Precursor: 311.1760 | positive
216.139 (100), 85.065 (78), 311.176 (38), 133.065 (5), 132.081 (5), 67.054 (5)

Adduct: [M+H]+
Formula: C19H22N2O2
Smiles: CCc1ccc(C(=O)N(CC2CCCO2)c2ccncc2)cc1
Instrument: Bruker timsTOF Pro 2
Collision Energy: 20 eV
Ccs: 179.4
